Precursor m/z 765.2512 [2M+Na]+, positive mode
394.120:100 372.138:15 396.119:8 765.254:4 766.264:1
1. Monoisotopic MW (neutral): 371.1304
2. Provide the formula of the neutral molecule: C19H21N3O3S
3. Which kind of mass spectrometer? Bruker timsTOF Pro 2
4. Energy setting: 20 eV
5. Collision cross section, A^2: 262.2
